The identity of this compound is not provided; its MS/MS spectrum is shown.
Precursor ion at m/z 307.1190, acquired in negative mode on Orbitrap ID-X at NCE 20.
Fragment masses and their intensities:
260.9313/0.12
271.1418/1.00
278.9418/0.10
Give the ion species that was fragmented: [M+Cl]-
What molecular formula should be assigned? C12H16N8
Any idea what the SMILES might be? c1(C)nnc(CCNc2cc(C)nc3ncnn23)n1C
